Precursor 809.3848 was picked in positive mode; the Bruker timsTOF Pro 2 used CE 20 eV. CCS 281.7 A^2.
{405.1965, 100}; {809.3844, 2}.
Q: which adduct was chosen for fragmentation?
[2M+H]+
What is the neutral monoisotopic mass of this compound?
404.1882
Suggest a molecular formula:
C20H28N4O3S
Substructure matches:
tertiary amine, sulfonamide, benzene ring, piperidine, imidazole
Predicted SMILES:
CN1CCC(Oc2ccc(CNS(=O)(=O)c3cn4c(n3)CCCC4)cc2)CC1
